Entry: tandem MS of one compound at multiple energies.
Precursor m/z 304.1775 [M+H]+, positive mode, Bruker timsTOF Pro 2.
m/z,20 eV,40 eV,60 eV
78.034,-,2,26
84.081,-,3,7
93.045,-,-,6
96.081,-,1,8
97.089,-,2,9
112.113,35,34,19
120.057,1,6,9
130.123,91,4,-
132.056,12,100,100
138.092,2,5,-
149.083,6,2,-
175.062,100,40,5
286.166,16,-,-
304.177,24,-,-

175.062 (C8H7N4O+) is most intense at low collision energy but is overtaken by 132.056 (C7H6N3+) at high collision energy.
1. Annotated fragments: 286.166 C15H20N5O+; 175.062 C8H7N4O+; 132.056 C7H6N3+; 130.123 C7H16NO+; 112.113 C7H14N+; 78.034 C5H4N+
2. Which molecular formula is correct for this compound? C15H21N5O2
3. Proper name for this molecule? 2-(2-hydroxypropan-2-yl)-N-({[1,2,4]triazolo[4,3-a]pyridin-3-yl}methyl)pyrrolidine-1-carboxamide
4. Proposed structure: c1(CNC(=O)N2CCCC2C(C)(C)O)nnc2ccccn12
